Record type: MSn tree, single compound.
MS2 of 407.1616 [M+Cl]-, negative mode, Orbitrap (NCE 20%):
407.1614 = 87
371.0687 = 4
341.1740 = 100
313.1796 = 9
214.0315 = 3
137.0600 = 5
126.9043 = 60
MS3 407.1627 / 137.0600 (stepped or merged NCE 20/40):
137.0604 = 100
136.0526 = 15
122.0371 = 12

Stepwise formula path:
C22H28ClO5-, minus C14H19ClO3 gives C8H9O2-
FORMULA: C22H28O5
SMILES: CC1CC2C3CCC4=CC(=O)C=CC4(C)C3C(=O)CC2(C)C1(O)C(=O)CO
NAME: meprednisone
